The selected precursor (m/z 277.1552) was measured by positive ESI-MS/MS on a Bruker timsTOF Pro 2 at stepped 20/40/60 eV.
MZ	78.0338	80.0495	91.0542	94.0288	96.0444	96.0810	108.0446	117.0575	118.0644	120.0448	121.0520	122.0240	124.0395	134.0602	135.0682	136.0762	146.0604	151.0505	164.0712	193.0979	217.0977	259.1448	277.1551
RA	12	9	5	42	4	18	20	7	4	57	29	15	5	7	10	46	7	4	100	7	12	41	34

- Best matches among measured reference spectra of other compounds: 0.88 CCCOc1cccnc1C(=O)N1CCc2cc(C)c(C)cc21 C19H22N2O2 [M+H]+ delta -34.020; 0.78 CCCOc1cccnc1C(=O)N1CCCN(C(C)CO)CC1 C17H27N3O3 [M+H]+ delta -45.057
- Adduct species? [M+H]+
- Monoisotopic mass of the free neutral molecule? 276.1474
- Formula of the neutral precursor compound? C15H20N2O3
- Which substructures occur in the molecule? amide; alcohol; pyridine; pyrrolidine
- Compound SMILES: CCCOc1cccnc1C(=O)N1CC(O)C2(CC2)C1
- Proper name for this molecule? 5-(3-propoxypyridine-2-carbonyl)-5-azaspiro[2.4]heptan-7-ol
